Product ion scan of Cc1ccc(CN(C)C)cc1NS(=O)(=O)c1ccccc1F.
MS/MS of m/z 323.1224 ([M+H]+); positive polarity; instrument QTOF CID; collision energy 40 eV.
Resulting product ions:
strong (>30%): 91.0553 119.0736
medium (5-30%): 95.0304 [C6H4F+] 106.0662 118.0660 134.0609 158.9917 [C6H4FO2S+] 187.0922 194.0966 199.0801 214.1037 278.0650 [C14H13FNO2S+]
weak (<5%): 198.0729
CCS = 171.0
